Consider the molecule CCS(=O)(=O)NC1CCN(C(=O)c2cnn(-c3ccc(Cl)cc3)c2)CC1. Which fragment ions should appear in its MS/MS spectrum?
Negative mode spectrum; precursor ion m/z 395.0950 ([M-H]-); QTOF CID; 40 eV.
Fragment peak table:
63.963 | 4,
79.981 | 4,
108.013 | 11,
134.028 | 12,
150.012 | 4,
163.055 | 54,
177.023 | 8,
191.086 | 100,
276.091 | 77,
286.074 | 4,
303.102 | 7,
395.094 | 12
CCS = 190.4
